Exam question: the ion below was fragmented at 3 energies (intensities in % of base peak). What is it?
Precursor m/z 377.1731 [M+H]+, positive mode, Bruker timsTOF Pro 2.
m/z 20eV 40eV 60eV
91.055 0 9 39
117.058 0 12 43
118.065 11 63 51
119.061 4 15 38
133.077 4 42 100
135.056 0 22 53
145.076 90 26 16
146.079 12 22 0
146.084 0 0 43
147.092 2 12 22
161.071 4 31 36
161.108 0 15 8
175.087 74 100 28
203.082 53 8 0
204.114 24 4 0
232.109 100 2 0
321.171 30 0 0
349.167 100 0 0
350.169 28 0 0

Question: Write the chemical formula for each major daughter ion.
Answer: 203.082 C11H11N2O2+; 175.087 C10H11N2O+; 161.108 C10H13N2+; 161.071 C9H9N2O+; 147.092 C9H11N2+; 146.084 C9H10N2+; 145.076 C9H9N2+; 135.056 C7H7N2O+
Question: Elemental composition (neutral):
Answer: C20H20N6O2
Question: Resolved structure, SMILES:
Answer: Cc1ccccc1-c1nnn(CC(=O)N2c3ccccc3NC(=O)C2(C)C)n1
